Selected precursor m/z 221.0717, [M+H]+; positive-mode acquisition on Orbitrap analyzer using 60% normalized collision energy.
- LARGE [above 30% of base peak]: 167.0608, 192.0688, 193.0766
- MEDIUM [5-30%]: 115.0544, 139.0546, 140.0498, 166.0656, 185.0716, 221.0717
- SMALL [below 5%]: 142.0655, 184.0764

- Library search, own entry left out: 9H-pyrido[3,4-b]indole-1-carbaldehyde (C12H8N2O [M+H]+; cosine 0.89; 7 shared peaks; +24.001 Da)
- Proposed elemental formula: C14H8N2O
- Which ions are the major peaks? 193.0766 C13H9N2+; 192.0688 C13H8N2+
- Which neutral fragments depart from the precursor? CO (carbon monoxide) to 193.0766
- Substructures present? benzene ring; pyridine; indole
- Name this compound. Canthin-6-one
- Best-matching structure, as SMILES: c1cccc2c3ccnc4ccc(=O)n(c12)c43
- Family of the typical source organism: Simaroubaceae
